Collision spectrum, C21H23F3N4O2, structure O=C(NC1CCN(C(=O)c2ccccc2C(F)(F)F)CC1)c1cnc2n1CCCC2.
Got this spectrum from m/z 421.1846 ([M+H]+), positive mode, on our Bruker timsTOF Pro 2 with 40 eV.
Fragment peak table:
123.0926 = 2%
149.0722 = 100%
173.0216 = 7% C8H4F3O+
421.1854 = 9% C21H24F3N4O2+
